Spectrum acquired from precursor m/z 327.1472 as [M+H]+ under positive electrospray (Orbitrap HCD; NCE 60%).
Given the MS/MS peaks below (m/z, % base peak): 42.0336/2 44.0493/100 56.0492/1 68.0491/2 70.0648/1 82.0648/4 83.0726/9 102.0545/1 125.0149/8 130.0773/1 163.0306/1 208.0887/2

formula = C16H23ClN2O3
groups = methoxy; secondary amine; carbamate; benzene ring; piperidine; aryl chloride
smiles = COC(=O)NCCOC(c1cccc(Cl)c1)C1CCCNC1
